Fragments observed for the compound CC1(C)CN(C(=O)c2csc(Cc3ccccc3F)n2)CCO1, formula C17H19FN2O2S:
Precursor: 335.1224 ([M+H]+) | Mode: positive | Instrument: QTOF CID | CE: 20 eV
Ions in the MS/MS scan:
Abundant: 263.065 / 335.123
Less abundant: 98.097 / 220.024
Low abundance: 238.034 / 317.112
